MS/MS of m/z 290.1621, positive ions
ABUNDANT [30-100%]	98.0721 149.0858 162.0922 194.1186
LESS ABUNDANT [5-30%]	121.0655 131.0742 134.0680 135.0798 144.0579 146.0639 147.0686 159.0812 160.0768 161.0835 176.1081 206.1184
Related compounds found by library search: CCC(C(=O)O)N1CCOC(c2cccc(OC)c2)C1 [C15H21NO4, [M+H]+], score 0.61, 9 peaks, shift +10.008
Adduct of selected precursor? [M+H]+
Formula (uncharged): C14H19N5O2
Assigned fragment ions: 206.1184 C12H16NO2+, 194.1186 C11H16NO2+, 162.0922 C10H12NO+, 160.0768 C10H10NO+, 149.0858 C9H11NO+, 147.0686 C7H7N4+, 131.0742 C9H9N+, 121.0655 C8H9O+
Molecular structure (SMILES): COc1cccc(C2CN(Cc3nnn(C)n3)CCO2)c1
Instrument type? Bruker timsTOF Pro 2
Energy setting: 40 eV
